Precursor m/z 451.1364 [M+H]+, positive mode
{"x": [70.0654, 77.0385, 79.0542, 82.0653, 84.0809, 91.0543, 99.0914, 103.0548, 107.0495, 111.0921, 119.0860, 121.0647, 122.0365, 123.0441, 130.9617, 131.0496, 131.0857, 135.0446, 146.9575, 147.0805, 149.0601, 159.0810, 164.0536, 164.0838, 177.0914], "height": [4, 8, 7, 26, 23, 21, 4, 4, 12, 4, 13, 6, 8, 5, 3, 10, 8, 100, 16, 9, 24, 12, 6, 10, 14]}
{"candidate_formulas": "C22H28ClN2O2PS (-1.4 ppm), C21H26N2O5S2 (+1.8 ppm), C24H23ClN4OS (+2.3 ppm), C16H18F4N6O5 (+3.6 ppm), C15H31ClN2O7S2 (+6.7 ppm); 298 CHNOPSFCl formulas within 10 ppm", "formula": "C21H26N2O5S2", "fragments": "177.0914 C11H13O2+; 149.0601 C9H9O2+; 146.9575 C4H3O2S2+; 135.0446 C8H7O2+; 119.0860 C9H11+; 91.0543 C7H7+; 84.0809 C5H10N+; 82.0653 C5H8N+", "diagnostic_ions": "91.0543 = benzyl/tropylium; 84.0809 = tetrahydropyridinium (piperidine type)", "rdbe": "10", "groups": "amide, sulfonamide, benzene ring, piperidine, thiophene", "smiles": "CC1(C)Cc2cccc(OCC(=O)N3CCC(NS(=O)(=O)c4cccs4)CC3)c2O1", "instrument": "Bruker timsTOF Pro 2", "collision_energy": "60 eV", "ccs": "205.6"}
